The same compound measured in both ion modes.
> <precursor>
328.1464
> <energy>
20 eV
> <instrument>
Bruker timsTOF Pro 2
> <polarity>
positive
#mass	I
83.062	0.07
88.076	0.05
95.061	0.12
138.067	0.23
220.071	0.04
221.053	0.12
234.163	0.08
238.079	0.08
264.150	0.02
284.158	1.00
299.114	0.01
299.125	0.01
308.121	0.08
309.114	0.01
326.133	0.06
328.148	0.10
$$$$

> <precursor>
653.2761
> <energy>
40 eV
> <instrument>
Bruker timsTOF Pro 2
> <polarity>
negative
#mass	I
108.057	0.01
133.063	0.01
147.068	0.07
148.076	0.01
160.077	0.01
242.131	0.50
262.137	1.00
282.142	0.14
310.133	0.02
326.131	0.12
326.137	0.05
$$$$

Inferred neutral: 327.1391 from 328.1464 as [M+H]+, 327.1417 from 653.2761 as [2M-H]-
Assigned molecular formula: C15H19F2N3O3
For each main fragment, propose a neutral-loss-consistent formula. from the [M+H]+ precursor, 284.158 C14H20F2N3O+, 238.079 C11H10F2N3O+, 234.163 C13H20N3O+, 221.053 C11H7F2N2O+, 95.061 C5H7N2+
Structural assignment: Cn1nccc1C(NC(=O)CC12CCCCC1C2(F)F)C(=O)O
Compound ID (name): 2-(2-{7,7-difluorobicyclo[4.1.0]heptan-1-yl}acetamido)-2-(1-methyl-1H-pyrazol-5-yl)acetic acid
